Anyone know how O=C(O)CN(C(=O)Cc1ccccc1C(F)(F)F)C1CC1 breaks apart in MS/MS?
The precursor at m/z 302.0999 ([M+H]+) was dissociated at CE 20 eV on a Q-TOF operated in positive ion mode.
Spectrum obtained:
70.066 (13, C4H8N+), 116.071 (100, C5H10NO2+), 159.042 (83, C8H6F3+), 221.049 (2, C11H8FNO3+), 262.089 (3, C14H13FNO3+), 282.095 (29, C14H14F2NO3+), 302.101 (3, C14H15F3NO3+)
Collision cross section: 158.5
